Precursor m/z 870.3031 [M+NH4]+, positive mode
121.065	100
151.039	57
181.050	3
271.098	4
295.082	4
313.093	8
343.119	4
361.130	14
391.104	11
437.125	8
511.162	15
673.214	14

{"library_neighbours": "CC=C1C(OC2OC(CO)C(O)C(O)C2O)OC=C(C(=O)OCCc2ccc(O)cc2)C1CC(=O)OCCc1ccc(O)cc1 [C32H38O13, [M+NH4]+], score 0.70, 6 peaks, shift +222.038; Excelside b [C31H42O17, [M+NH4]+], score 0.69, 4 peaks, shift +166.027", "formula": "C39H48O21", "rdbe": "16", "class": "Hydrolyzable tannins", "groups": "ester; phenol; alcohol; methoxy; glycoside; benzene ring", "smiles": "COC(=O)C1=COC(OC2OC(CO)C(O)C(O)C2O)C(=CCOC(=O)c2ccc(OC3OC(CO)C(O)C(O)C3O)c(OC)c2)C1CC(=O)OCCc1ccc(O)cc1", "instrument": "Orbitrap ID-X", "collision_energy": "NCE 15%"}
